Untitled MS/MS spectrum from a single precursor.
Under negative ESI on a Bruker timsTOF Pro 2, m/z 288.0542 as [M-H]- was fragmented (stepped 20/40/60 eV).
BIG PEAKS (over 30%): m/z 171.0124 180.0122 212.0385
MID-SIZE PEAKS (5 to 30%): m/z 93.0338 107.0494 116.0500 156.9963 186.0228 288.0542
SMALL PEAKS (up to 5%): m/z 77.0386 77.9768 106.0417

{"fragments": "212.0385 C9H10NO3S-, 180.0122 C8H6NO2S-, 171.0124 C7H7O3S-", "formula": "C11H15NO6S", "smiles": "COCC(NS(=O)(=O)c1ccccc1OC)C(=O)O", "name": "3-methoxy-2-(2-methoxybenzenesulfonamido)propanoic acid"}
